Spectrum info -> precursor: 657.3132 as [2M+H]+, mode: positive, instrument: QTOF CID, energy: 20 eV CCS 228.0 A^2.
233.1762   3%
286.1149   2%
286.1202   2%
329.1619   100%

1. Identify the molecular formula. C17H20N4O3
2. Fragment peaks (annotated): 329.1619 C17H21N4O3+
3. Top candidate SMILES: C1(=O)c2ccccc2C(C(=O)Nc2ccn(CCOC)n2)CN1C
